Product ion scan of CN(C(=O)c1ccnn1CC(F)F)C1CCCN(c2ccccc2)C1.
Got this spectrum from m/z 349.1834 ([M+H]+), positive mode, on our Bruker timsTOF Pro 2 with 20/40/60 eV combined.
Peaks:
major (> 30 %):
160.1130
moderate (5–30 %):
77.0394	104.0501	118.0656	130.0656	132.0813	158.0968	349.1844
minor (≤ 5 %):
106.0658	117.0585
CCS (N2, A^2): 182.6
